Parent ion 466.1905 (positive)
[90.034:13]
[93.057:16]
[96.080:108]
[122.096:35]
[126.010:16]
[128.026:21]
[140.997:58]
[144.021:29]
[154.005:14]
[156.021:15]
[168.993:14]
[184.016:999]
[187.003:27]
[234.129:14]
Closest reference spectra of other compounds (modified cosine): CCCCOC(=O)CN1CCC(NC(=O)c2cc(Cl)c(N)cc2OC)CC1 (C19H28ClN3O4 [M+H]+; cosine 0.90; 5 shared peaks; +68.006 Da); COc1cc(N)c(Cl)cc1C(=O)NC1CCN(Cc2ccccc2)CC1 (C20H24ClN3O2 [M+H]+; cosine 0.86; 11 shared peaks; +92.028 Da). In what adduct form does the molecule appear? [M+H]+. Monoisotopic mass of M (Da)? 465.1831. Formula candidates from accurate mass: C23H29ClFN3O4 (+0.3 ppm), C15H33ClFN5O6S (+1.7 ppm), C13H30ClF2N9O3S (-3.6 ppm), C23H32Cl2F3NO (+4.1 ppm); 107 CHNOPSFCl formulas within 5 ppm. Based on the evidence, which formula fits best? C23H29ClFN3O4. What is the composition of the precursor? C23H30ClFN3O4+. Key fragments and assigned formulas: 184.016 C8H7ClNO2+; 122.096 C8H12N+; 96.080 C6H10N+. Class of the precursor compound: Benzenoids > Benzene and substituted derivatives > Benzoic acids and derivatives. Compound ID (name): cisapride. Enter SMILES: COc1cc(N)c(Cl)cc1C(=O)NC1CCN(CCCOc2ccc(F)cc2)CC1OC. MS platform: Orbitrap ID-X. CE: NCE 60.
